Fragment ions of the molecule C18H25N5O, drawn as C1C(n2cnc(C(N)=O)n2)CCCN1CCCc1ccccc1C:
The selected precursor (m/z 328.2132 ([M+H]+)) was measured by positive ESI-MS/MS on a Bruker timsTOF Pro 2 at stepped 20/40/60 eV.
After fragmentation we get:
strong (>30%): 105.0701 258.1975 328.2137
medium (5-30%): 98.0967 216.1754
weak (<5%): 77.0387 84.0813 103.0545 285.2078
